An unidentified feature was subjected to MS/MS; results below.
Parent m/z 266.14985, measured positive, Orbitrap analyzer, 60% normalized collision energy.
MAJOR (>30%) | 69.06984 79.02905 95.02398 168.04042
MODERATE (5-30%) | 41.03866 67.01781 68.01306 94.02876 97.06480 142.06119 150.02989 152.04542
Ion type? [M+H]+
Annotated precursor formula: C13H20N3O3+
Elemental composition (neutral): C13H19N3O3
What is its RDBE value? 6
Which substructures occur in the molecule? ester, amide, pyrazole
Annotated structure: CCOC(=O)c1[nH]nc(NC(=O)C(C)C2CC2)c1C
